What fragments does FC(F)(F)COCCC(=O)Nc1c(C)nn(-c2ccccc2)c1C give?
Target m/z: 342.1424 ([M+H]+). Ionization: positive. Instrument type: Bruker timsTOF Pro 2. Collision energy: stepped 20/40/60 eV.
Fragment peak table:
m/z 77.0396: 5 = C3H6FO+ | m/z 83.0113: 2 = C2H2F3+ | m/z 95.0608: 10 = C5H7N2+ | m/z 113.0214: 9 = C3H4F3O+ | m/z 118.0657: 14 |
m/z 130.0656: 6 | m/z 144.0813: 6 | m/z 145.0786: 2 | m/z 154.0658: 2 | m/z 156.0700: 2 |
m/z 171.0923: 14 | m/z 186.1032: 5 | m/z 187.1102: 2 | m/z 188.1188: 7 = C11H14N3+ | m/z 224.1191: 3 |
m/z 342.1430: 100 = C16H19F3N3O2+
Collision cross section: 177.3
